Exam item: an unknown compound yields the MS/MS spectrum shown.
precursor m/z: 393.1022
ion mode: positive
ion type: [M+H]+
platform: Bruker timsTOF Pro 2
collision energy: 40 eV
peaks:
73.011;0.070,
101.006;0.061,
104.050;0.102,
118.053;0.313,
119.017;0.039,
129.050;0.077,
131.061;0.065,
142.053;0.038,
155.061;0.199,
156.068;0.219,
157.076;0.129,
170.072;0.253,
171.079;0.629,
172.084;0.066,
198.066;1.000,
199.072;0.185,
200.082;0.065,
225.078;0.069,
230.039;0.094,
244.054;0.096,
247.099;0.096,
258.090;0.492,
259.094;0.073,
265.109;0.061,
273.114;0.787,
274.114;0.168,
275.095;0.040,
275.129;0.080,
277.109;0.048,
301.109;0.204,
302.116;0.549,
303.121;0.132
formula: C20H16N4O3S
smiles: C(=O)(O)CSC(C)c1nc2ccccc2c2nc(=O)c(-c3ccccc3)nn12
